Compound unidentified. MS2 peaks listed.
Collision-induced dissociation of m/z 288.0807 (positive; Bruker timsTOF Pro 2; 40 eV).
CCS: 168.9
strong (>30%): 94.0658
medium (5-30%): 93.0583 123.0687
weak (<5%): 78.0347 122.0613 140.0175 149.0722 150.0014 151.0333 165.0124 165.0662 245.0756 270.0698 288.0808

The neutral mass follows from [M+H]+ as 288.0807 - 1.0073 = 287.0734 Da.
The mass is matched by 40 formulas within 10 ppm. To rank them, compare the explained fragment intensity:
C14H13N3O2S +2.0 ppm, 100%
C6H15ClFN7OS +1.0 ppm, 98%
C11H14FN3O3S -2.0 ppm, 98%
C9H14ClN7S +5.0 ppm, 97%
Looks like C14H13N3O2S is the answer: fragments fit, +2.0 ppm, RDBE 10.
Annotated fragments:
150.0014 C7H4NOS+, loss of C7H10N2O
123.0687 C7H9NO+, loss of C7H5N2OS
122.0613 C7H8NO+, loss of C7H6N2OS
94.0658 C6H8N+, loss of C8H6N2O2S
93.0583 C6H7N+, loss of C8H7N2O2S
Fragments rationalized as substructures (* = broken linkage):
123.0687 *Cc1ccn(C)c(=O)c1
122.0613 *Cc1ccn(C)c(=O)c1
Hence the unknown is c1cc(Cn2cnc3c(C)csc3c2=O)cc(=O)n1C, corresponding to C14H13N3O2S.
